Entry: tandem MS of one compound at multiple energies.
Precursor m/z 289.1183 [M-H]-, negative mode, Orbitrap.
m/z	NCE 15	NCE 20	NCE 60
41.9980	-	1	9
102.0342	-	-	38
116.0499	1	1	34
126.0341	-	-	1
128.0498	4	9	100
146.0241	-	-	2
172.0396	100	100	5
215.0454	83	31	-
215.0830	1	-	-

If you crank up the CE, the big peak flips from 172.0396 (C10H6NO2-) to 128.0498 (C9H6N-).
Interpreted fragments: 215.0454 C11H7N2O3-; 172.0396 C10H6NO2-; 128.0498 C9H6N-; 116.0499 C8H6N-; 102.0342 C7H4N-
What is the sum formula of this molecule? C15H18N2O4
Enter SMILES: CC(C)(C)OC(=O)NC(Cc1ccc(C#N)cc1)C(=O)O
